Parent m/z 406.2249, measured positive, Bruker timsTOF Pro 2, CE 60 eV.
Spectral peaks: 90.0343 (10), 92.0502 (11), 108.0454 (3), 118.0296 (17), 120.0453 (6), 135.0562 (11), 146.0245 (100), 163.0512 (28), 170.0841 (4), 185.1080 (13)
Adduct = [M+H]+
Formula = C23H27N5O2
Smiles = CC(C)n1c(C2CCCN(C(=O)c3cccc(NC(N)=O)c3)C2)nc2ccccc21
